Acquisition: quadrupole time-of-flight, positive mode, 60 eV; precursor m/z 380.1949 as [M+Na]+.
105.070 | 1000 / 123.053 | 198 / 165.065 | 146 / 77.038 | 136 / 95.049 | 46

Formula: C20H27N3O3
Fragments: 105.070 C8H9+, 95.049 C6H7O+, 77.038 C6H5+
Smiles: Cc1ccc(Cn2nc(C)c(C(=O)NCCC(=O)OC(C)C)c2C)cc1
